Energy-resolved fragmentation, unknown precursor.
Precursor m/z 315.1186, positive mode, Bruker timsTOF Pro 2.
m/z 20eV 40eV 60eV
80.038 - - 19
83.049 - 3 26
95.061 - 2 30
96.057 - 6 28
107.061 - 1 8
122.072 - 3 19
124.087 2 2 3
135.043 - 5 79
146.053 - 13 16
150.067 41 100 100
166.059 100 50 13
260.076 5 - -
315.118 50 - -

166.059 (C5H7F3N3+) dominates at low energy and 150.067 (C7H8N3O+) at high energy.
What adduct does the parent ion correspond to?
[M+H]+
For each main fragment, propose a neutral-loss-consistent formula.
166.059 C5H7F3N3+, 150.067 C7H8N3O+, 146.053 C5H6F2N3+
Which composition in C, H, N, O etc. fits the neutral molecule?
C12H13F3N6O
Inferred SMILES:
c1nc(CC)ncc1NC(=O)Nc1ccn(CC(F)(F)F)n1
Substance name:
1-(2-ethylpyrimidin-5-yl)-3-[1-(2,2,2-trifluoroethyl)-1H-pyrazol-3-yl]urea
